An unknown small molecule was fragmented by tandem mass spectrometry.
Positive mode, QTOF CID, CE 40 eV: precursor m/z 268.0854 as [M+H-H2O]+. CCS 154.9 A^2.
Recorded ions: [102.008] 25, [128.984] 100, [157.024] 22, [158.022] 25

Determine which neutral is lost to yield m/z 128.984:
C8H13NO
What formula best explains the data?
C12H16ClN3O3
Anyone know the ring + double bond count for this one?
6
Translate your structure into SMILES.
n1(CC)ncc(Cl)c1C(=O)NC1(CC(=O)O)CCC1
